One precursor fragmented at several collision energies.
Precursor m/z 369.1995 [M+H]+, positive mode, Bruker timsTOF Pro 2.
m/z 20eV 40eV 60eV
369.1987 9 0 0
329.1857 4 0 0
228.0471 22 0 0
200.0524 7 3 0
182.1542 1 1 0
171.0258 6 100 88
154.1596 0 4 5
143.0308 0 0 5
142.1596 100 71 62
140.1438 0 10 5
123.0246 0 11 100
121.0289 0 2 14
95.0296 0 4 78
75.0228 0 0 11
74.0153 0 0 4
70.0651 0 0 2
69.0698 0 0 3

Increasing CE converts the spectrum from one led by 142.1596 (C9H20N+) to one led by 123.0246 (C7H4FO+).
- What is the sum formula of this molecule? C19H26F2N2O3
- Connectivity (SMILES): CC(C)(C)C1CCN(C(=O)CNC(=O)c2ccccc2OC(F)F)CC1
